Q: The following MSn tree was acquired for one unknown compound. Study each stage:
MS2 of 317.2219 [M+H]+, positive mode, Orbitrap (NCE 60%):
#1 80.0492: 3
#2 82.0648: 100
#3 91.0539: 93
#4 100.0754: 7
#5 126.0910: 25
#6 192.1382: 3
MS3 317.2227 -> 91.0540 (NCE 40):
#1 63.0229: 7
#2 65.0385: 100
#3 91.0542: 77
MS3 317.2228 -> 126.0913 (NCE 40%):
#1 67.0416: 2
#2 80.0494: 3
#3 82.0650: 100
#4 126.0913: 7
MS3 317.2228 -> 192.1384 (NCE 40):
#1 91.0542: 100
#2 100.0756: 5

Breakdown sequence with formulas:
C19H29N2O2+ -(C12H22N2O2)-> C7H7+
C19H29N2O2+ -(C12H17NO)-> C7H12NO+
C19H29N2O2+ -(C7H11NO)-> C12H18NO+
Which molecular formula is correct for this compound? C19H28N2O2. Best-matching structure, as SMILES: O=C(CCC1CCNC1)N1CCC(COCc2ccccc2)C1.
